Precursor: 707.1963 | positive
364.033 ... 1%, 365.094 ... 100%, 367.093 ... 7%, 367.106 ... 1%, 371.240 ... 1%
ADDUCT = [2M+Na]+
NEUTRAL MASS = 342.1038
FORMULA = C18H18N2O3S
RDBE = 11
INSTRUMENT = Bruker timsTOF Pro 2
COLLISION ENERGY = 40 eV
CCS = 258.9
